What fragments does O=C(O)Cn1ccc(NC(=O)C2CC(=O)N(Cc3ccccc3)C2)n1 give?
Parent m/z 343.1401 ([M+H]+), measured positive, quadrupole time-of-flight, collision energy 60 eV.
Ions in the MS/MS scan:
s (>30%): 91.0549 [C7H7+]
m (5-30%): 96.0562 [C4H6N3+] 178.0626 [C8H8N3O2+]
w (<5%): 122.0717 [C6H8N3+]
